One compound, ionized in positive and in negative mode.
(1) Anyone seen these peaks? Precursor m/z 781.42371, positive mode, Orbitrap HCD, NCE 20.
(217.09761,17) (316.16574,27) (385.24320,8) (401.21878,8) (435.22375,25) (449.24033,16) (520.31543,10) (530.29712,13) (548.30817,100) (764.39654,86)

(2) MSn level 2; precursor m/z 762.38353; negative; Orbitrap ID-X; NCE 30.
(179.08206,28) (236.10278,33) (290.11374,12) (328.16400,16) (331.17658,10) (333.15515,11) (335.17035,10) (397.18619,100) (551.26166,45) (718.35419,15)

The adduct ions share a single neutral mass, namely 763.3899 from 781.42371 as [M+NH4]+, 763.3908 from 762.38353 as [M-H]-.
Which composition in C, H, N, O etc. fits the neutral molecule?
C39H53N7O9
What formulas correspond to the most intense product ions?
from the [M-H]- precursor, 718.35419 C37H48N7O8-
Likely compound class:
Carboxylic acids and derivatives / Amino acids, peptides, and analogues
Translate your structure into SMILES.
CCC(C)C1NC(=O)C2CCCN2C(=O)C(C(C)C)NC(=O)c2ccccc2NC(=O)C(Cc2ccc(O)cc2)NC(=O)C(C)NC(=O)C(C(C)O)NC1=O
